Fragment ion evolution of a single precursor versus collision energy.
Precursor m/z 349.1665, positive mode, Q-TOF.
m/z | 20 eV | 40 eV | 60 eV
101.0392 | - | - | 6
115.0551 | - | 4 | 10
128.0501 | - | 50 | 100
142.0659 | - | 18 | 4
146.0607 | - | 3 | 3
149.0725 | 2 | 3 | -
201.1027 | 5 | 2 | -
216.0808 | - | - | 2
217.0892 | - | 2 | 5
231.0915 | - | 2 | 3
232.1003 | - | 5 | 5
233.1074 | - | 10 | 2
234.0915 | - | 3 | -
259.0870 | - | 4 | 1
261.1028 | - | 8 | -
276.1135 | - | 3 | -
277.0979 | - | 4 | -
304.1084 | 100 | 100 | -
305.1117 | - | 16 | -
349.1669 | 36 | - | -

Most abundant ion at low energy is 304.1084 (C18H14N3O2+); at high energy it is 128.0501 (C9H6N+).
Question: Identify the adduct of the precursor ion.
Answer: [M+H]+
Question: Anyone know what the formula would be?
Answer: C20H20N4O2
Question: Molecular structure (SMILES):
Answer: c12ccccc1c(C(=O)Nc1cc(C(N)=O)ccc1CN(C)C)ncc2
